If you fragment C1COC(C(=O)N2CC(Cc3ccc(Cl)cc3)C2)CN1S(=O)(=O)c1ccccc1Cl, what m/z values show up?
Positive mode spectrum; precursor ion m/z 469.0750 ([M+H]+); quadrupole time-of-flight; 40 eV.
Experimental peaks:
strong (>30%): 84.045 [C4H6NO+] 165.048 260.015 182.074 [C10H13ClN+]
medium (5-30%): 158.968 [C6H4ClOS+] 130.078 [C10H10+] 125.016 174.962 [C6H4ClO2S+] 129.071 [C10H9+] 469.075 [C21H23Cl2N2O4S+] 194.074 [C11H13ClN+]
weak (<5%): 111.001 96.045 [C5H6NO+] 86.061 [C4H8NO+] 236.084 [C13H15ClNO+] 100.040 [C4H6NO2+]
Ion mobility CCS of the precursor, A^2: 198.1
